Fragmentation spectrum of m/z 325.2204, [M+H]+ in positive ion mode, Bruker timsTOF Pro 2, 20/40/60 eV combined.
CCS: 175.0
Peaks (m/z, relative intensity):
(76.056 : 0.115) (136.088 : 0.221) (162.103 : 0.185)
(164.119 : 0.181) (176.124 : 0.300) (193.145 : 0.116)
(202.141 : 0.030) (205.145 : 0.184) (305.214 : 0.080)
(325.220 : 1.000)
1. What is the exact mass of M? 324.2126
2. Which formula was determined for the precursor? C17H27F2N4+
3. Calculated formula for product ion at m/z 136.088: C7H10N3+
4. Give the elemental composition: C17H26F2N4
5. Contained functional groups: tertiary amine, piperidine
6. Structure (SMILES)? FC1(F)CCCCC1CN1CCCC(c2nnc3n2CCC3)C1
